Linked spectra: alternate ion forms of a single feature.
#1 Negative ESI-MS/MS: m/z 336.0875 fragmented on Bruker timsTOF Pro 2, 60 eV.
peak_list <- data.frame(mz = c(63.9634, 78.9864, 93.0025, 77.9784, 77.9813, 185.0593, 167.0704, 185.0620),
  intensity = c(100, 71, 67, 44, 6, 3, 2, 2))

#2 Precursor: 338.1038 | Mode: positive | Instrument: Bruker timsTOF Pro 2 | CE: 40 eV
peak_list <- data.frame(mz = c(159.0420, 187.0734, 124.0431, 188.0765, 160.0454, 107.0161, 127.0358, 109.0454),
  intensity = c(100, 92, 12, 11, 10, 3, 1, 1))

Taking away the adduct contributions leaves 337.0948 from 336.0875 as [M-H]-, 337.0965 from 338.1038 as [M+H]+.
1. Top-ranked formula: C14H18F3NO3S
2. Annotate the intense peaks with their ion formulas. from the [M-H]- precursor, 185.0593 C10H8F3-, 93.0025 C2H5O2S-, 78.9864 CH3O2S-, 77.9784 CH2O2S-, 63.9634 O2S-
3. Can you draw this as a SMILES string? CC(C)(C(=O)NCCS(C)(=O)=O)c1cccc(C(F)(F)F)c1
